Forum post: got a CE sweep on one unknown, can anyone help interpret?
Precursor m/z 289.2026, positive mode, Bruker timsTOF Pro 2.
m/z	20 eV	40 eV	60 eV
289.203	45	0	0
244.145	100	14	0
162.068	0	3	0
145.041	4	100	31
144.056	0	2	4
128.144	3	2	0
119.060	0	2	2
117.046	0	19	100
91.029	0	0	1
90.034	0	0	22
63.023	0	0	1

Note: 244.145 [C14H18N3O+] is the top peak at low CE, replaced by 117.046 [C7H5N2+] once the energy is high.
Adduct	[M+H]+
Fragments	244.145 C14H18N3O+, 145.041 C8H5N2O+, 117.046 C7H5N2+
Formula	C16H24N4O
Smiles	CC(C)CC(CN(C)C)NC(=O)c1ccc2nccn2c1
Name	N-[1-(dimethylamino)-4-methylpentan-2-yl]imidazo[1,2-a]pyridine-6-carboxamide
